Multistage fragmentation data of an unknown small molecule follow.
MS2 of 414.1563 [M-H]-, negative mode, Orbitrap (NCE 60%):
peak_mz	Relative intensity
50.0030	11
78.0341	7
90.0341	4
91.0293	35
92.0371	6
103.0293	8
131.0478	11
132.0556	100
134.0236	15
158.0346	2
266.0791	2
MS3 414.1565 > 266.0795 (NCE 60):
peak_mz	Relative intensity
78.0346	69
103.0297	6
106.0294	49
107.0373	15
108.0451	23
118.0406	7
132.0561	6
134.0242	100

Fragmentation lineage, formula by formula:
C23H20N5O3- -(C9H10NO)-> C14H10N4O2-
Write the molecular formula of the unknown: C23H21N5O3. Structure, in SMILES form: CCOc1ccc(NC(=O)Cc2nnc3ccc(C(=O)Nc4ccccc4)cn23)cc1. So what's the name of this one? 3-{[(4-ETHOXYPHENYL)CARBAMOYL]METHYL}-N-PHENYL-[1,2,4]TRIAZOLO[4,3-A]PYRIDINE-6-CARBOXAMIDE.
